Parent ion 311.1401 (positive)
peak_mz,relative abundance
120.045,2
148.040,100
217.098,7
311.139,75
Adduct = [M+H]+
Formula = C18H18N2O3
Fragments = 217.098 C12H13N2O2+; 148.040 C8H6NO2+
Smiles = O=C(c1cccc(C(N)=O)c1)N1CCC(Oc2ccccc2)C1
Instrument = Bruker timsTOF Pro 2
Collision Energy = 20 eV
Ccs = 176.7
